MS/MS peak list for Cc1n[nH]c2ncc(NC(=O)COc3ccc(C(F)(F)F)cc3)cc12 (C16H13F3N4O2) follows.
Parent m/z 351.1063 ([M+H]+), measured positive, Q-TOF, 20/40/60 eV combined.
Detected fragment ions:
93.049 3
119.070 3
120.057 5
121.064 7
133.062 2
133.077 5
134.071 2 C7H8N3+
143.031 3
146.072 3
147.079 29
148.051 3
148.075 20
149.059 2
161.082 35 C8H9N4+
189.077 83 C9H9N4O+
331.101 15 C16H13F2N4O2+
351.108 100 C16H14F3N4O2+
Collision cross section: 186.4
